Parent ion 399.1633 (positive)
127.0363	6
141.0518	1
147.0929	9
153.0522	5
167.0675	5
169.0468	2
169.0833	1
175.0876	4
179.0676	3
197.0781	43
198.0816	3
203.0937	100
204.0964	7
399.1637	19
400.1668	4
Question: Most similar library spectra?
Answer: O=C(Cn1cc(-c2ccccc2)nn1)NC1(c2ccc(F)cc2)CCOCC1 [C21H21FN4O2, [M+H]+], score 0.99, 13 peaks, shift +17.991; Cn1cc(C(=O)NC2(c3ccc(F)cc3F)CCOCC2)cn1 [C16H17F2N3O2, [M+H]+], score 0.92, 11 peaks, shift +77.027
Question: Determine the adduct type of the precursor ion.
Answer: [M+H]+
Question: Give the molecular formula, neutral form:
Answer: C21H20F2N4O2
Question: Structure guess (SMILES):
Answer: c1cccc(-c2cn(CC(=O)NC3(c4ccc(F)cc4F)CCOCC3)nn2)c1
Question: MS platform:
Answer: Bruker timsTOF Pro 2
Question: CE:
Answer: 20 eV
Question: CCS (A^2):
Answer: 197.4
